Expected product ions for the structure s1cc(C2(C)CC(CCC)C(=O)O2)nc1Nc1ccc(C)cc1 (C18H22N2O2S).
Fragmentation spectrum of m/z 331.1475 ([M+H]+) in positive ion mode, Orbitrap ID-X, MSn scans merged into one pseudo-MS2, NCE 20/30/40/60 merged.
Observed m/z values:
331.1473:69 313.1368:100 285.1420:82 205.1053:46 204.1019:19 136.1120:27 108.0807:42 91.0542:19
